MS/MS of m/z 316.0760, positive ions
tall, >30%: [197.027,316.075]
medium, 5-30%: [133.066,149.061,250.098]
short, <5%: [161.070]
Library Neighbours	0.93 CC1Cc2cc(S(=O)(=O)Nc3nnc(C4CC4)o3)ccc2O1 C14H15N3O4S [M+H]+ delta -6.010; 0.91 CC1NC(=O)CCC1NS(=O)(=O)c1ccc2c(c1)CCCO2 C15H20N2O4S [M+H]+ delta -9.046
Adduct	[M+H]+
Neutral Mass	315.0678
Formula	C15H13N3O3S
Precursor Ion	C15H14N3O3S+
Smiles	CC1Cc2cc(S(=O)(=O)Nc3ccc(C#N)cn3)ccc2O1
Instrument	Bruker timsTOF Pro 2
Collision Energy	20 eV
Ccs	178.4
